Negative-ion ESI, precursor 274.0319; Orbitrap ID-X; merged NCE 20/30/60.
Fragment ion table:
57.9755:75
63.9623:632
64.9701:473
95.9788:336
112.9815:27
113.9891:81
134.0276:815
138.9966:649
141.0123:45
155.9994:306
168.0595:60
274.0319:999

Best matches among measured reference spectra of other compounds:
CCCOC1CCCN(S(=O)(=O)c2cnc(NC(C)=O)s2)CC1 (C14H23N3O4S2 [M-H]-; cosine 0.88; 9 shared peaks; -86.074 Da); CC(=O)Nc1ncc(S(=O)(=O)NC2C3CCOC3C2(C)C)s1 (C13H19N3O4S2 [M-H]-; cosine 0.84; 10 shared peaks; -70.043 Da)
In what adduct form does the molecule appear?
[M-H]-
Computed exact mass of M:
275.0398
Identify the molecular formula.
C9H13N3O3S2
Major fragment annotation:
141.0123 C5H5N2OS-, 138.9966 C5H3N2OS-, 134.0276 C4H8NO2S-, 95.9788 C3N2S-, 64.9701 HO2S-, 63.9623 O2S-, 57.9755 CNS-
2D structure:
CC(=O)Nc1ncc(S(=O)(=O)NCC2CC2)s1
